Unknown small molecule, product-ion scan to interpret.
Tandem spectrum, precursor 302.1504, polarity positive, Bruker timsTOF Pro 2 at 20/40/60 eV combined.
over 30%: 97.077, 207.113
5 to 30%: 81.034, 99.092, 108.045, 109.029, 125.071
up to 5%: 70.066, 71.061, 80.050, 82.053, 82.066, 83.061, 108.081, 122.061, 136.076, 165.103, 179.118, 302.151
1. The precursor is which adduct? [M+H]+
2. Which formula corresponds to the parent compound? C16H19N3O3
3. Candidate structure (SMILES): CC1CN(C(=O)c2ccc(Cn3ccccc3=O)o2)CCN1
4. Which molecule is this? 1-{[5-(3-methylpiperazine-1-carbonyl)furan-2-yl]methyl}-1,2-dihydropyridin-2-one
